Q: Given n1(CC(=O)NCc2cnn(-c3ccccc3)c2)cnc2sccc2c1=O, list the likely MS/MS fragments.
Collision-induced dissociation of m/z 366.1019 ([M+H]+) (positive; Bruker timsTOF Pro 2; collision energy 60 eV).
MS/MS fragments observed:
m/z=77.0388, y=71, assignment=C6H5+
m/z=103.0546, y=31
m/z=104.0496, y=41
m/z=117.0574, y=40
m/z=128.0499, y=74, assignment=C9H6N+
m/z=130.0655, y=82
m/z=135.0017, y=68, assignment=C6H3N2S+
m/z=157.0765, y=100, assignment=C10H9N2+
Collision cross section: 182.5
